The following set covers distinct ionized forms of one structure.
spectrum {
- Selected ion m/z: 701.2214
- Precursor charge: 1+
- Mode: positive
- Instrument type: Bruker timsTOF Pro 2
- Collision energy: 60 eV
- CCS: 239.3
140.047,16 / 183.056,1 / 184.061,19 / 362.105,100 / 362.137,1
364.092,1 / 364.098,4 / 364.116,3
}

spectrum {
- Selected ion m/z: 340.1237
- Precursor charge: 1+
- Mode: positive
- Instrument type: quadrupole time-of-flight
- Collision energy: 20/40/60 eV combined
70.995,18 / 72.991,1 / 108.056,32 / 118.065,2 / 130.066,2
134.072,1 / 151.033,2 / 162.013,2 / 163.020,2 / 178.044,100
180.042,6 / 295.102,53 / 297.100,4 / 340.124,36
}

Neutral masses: 339.1161 from 701.2214 as [2M+Na]+; 339.1164 from 340.1237 as [M+H]+.
1. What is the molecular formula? C17H17N5OS
2. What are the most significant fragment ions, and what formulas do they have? from the [2M+Na]+ precursor, 362.105 C17H17N5NaOS+, 140.047 C8H7NNa+
3. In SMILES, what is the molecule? Cn1cc(-c2nc(CN3c4ccccc4CC3C(N)=O)cs2)cn1
